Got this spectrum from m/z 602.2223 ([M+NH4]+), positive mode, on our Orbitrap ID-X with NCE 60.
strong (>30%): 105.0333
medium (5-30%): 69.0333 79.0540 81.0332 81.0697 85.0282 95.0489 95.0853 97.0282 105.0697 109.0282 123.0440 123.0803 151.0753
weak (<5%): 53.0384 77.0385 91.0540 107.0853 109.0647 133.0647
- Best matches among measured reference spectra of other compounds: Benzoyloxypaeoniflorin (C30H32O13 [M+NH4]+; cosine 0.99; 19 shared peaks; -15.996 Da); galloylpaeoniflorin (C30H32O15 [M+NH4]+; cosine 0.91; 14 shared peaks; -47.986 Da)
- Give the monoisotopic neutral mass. 584.1894
- What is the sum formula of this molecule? C30H32O12
- Determine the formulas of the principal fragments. 151.0753 C9H11O2+; 105.0697 C8H9+; 105.0333 C7H5O+; 95.0489 C6H7O+; 85.0282 C4H5O2+; 81.0332 C5H5O+; 79.0540 C6H7+; 69.0333 C4H5O+
- Likely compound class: Prenol lipids / Terpene glycosides
- Natural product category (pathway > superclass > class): Terpenoids > Monoterpenoids
- Structural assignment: CC12CC3(O)OC(O1)C1(COC(=O)c4ccccc4)C3CC21OC1OC(COC(=O)c2ccccc2)C(O)C(O)C1O
- Can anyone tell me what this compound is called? Benzoylpaeoniflorin
- Known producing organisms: Paeonia lactiflora, Paeonia emodi, among others
